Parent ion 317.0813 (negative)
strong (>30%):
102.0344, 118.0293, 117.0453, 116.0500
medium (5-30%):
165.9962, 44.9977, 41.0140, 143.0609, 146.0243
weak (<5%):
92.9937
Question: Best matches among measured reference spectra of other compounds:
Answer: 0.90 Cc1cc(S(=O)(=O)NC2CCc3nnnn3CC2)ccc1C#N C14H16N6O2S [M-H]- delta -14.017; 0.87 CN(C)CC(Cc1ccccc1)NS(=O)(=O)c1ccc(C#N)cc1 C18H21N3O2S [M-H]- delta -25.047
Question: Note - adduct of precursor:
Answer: [M-H]-
Question: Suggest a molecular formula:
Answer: C13H14N6O2S
Question: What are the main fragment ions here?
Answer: 165.9962 C7H4NO2S-, 102.0344 C7H4N-
Question: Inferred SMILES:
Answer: N#Cc1ccc(S(=O)(=O)NC2CCc3nnnn3CC2)cc1
Question: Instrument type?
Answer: Orbitrap ID-X
Question: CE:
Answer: 60% (normalized)
